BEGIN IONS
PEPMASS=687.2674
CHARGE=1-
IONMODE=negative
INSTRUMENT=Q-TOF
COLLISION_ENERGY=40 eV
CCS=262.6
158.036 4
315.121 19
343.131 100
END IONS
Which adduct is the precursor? [2M-H]-
Write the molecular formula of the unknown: C19H16N6O
Groups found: amide; benzene ring
Structural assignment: O=C(Nc1cccc(-n2cnnn2)c1)c1ccc(Cn2cccc2)cc1
